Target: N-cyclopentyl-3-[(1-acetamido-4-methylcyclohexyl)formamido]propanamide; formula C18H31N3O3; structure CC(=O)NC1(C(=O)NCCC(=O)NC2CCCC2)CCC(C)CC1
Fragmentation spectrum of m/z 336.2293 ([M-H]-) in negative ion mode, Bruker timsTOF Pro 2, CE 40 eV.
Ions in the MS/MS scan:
- MAJOR: 155.1197
- MODERATE: 126.0929 138.0927 179.1188 197.1305 294.2211
Collision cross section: 185.3
